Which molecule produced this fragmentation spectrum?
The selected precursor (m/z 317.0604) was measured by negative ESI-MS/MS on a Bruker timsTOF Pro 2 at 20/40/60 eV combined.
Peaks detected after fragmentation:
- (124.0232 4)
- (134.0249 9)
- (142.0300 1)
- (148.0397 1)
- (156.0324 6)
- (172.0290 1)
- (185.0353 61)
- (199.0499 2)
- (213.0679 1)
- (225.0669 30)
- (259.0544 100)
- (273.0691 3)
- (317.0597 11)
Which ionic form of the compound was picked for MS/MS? [M-H]-
Monoisotopic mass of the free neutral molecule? 318.0674
What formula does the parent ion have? C15H13N2O4S-
Identify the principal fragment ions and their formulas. 259.0544 C13H11N2O2S-; 134.0249 C7H4NO2-; 124.0232 C6H6NS-
Formula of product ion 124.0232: C6H6NS-
Which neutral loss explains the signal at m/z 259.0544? C2H2O2
Best-fit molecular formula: C15H14N2O4S
Sum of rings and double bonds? 10
functional_groups: carboxylic acid; amide; benzene ring; thiazole
What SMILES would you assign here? O=C(O)COc1cccc(NC(=O)c2csc(C3CC3)n2)c1
